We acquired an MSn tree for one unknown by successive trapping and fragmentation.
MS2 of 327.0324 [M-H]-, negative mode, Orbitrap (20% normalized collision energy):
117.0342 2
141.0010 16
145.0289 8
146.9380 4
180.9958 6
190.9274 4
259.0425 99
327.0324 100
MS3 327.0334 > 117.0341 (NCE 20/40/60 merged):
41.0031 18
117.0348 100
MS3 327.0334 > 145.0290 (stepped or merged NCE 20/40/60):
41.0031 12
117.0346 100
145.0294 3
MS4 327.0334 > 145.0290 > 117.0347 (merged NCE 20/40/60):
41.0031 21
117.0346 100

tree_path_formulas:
C17H11O5S- -(C9H6O4S)-> C8H5O-
C17H11O5S- -(C8H6O3S)-> C9H5O2- -(CO)-> C8H5O-
What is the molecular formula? C17H12O5S
Compound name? 3-[2-(benzenesulfonyl)acetyl]chromen-2-one
SMILES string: C(C(=O)c1cc2ccccc2oc1=O)S(=O)(=O)c1ccccc1
